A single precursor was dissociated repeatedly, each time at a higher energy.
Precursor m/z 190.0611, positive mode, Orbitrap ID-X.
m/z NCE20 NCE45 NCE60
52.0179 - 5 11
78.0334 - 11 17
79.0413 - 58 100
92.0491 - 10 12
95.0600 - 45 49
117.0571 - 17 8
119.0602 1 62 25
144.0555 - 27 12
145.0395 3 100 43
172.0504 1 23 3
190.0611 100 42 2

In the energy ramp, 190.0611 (C9H8N3O2+) starts as the base peak and 79.0413 (C5H5N+) ends as it.
adduct: [M+H]+
fragments: 172.0504 C9H6N3O+, 144.0555 C8H6N3+, 79.0413 C5H5N+, 78.0334 C5H4N+, 52.0179 C3H2N+
formula: C9H7N3O2
smiles: c1(-n2cc(C(=O)O)cn2)ccncc1
